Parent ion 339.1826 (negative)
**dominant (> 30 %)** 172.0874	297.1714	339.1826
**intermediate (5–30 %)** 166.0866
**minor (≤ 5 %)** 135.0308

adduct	[M-H]-
formula	C19H24N4O2
groups	amide, benzene ring, pyrazole
smiles	CC(=O)NC1(C(=O)Nc2cc(C)n(-c3ccccc3)n2)CCCCC1
instrument	Orbitrap ID-X
collision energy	NCE 20%
